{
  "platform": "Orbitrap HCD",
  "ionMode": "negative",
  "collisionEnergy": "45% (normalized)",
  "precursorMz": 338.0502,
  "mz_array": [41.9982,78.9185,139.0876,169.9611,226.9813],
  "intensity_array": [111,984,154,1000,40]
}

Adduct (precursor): [M-H]-
Which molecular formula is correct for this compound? C14H18BrN3O2
Canonical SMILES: NC(=O)C1CCN(CC(=O)Nc2ccc(Br)cc2)CC1
